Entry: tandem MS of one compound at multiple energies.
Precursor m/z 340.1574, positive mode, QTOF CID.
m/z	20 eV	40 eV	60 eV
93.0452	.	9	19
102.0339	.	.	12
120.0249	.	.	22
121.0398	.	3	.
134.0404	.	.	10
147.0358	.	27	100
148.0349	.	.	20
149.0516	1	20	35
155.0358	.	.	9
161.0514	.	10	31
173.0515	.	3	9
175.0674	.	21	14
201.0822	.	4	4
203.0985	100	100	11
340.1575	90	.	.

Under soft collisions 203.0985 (C12H12FN2+) leads; under hard collisions 147.0358 (C8H4FN2+) leads.
Adduct: [M+H]+
Fragments: 203.0985 C12H12FN2+; 175.0674 C10H8FN2+; 161.0514 C9H6FN2+; 149.0516 C8H6FN2+; 147.0358 C8H4FN2+; 120.0249 C7H3FN+; 102.0339 C7H4N+; 93.0452 C5H5N2+
Formula: C18H18FN5O
Smiles: Fc1cc(C#N)ccc1N1CCCC(NC(=O)c2cnc(C)cn2)C1
Name: N-[1-(4-cyano-2-fluorophenyl)piperidin-3-yl]-5-methylpyrazine-2-carboxamide
